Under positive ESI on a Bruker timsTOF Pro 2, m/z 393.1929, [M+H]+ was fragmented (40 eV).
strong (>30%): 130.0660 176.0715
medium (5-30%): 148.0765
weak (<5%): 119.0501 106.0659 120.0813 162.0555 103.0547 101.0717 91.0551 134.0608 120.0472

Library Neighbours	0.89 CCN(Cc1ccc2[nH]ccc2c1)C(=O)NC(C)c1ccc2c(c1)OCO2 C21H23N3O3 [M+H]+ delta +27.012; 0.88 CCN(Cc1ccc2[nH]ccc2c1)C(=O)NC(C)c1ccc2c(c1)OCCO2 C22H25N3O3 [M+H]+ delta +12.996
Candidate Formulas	C22H24N4O3 (+2.0 ppm), C22H29FO3S (+8.9 ppm), C16H29FN4O4S (-9.5 ppm); 92 CHNOPSFCl formulas within 10 ppm
Formula	C22H24N4O3
Fragments	176.0715 C10H10NO2+, 148.0765 C9H10NO+, 130.0660 C9H8N+, 119.0501 C8H7O+, 106.0659 C7H8N+
Smiles	CCN(Cc1ccc2[nH]ccc2c1)C(=O)NC(C)c1ccc2c(c1)NC(=O)CO2
